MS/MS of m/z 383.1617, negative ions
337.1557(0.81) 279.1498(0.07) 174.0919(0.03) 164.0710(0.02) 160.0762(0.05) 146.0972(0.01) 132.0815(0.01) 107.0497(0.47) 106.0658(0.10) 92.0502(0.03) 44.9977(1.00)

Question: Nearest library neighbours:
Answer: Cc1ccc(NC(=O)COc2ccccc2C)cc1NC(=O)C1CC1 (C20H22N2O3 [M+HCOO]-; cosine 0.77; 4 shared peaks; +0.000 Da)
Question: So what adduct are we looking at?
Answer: [M+HCOO]-
Question: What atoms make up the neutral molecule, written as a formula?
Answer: C20H22N2O3
Question: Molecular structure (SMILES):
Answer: C(Oc1ccccc1C)C(=O)NCC1CC(=O)N(c2ccccc2)C1
Question: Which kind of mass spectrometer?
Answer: Orbitrap ID-X, MSn scans merged into one pseudo-MS2
Question: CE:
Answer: stepped or merged NCE 15/20/40/60
